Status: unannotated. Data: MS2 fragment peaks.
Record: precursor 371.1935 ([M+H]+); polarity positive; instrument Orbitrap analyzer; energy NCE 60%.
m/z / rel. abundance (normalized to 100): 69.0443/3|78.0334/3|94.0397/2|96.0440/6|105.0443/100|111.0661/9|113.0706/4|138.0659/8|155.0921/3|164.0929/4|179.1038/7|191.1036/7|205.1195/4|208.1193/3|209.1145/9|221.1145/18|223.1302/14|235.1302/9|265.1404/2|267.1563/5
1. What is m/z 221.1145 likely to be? C9H13N6O+
2. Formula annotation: C17H22N8O2
3. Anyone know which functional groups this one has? pyridine, morpholine
4. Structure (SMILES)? C1COCCN1c1nc(NN=Cc2ccccn2)nc(N2CCOCC2)n1
